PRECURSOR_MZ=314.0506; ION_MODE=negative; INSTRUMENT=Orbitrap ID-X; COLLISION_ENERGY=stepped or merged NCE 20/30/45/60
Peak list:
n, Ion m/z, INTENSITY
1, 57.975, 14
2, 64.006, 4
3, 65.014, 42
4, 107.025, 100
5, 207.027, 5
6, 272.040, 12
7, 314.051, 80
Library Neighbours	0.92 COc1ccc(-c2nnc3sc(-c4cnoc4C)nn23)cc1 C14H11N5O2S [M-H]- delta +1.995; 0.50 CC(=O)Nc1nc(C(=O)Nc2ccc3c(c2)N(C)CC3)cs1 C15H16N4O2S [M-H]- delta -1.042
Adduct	[M-H]-
Formula	C14H10FN5OS
Fragments	272.040 C12H7FN5S-
Smiles	Cc1oncc1-c1nn2c(Cc3ccccc3F)nnc2s1
